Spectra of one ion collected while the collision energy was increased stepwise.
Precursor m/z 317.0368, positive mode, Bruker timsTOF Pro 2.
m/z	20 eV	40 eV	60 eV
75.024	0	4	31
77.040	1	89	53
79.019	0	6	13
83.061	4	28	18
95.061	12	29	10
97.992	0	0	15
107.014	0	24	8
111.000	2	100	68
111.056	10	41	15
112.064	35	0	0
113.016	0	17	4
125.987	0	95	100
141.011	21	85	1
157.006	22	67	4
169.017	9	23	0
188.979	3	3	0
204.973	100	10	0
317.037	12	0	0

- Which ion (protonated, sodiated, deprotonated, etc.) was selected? [M+H]+
- Molecular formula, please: C12H13ClN2O4S
- Write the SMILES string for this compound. COc1ccc(S(=O)(=O)NCCc2cnoc2)cc1Cl
